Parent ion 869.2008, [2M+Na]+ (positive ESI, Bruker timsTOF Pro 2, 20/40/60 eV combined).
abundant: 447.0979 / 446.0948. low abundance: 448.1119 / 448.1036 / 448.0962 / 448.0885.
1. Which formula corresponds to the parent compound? C22H18FN3O3S
2. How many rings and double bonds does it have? 15
